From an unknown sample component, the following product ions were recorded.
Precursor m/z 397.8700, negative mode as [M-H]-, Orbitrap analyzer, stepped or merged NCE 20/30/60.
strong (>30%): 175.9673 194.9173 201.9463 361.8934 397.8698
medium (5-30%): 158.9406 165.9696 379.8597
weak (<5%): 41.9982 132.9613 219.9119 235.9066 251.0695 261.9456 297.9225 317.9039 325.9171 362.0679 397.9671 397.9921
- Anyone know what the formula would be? C13H6Cl5NO3
- What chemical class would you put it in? Anilides
- Name: Oxyclozanide
- Compound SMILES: O=C(Nc1cc(Cl)cc(Cl)c1O)c1c(O)c(Cl)cc(Cl)c1Cl
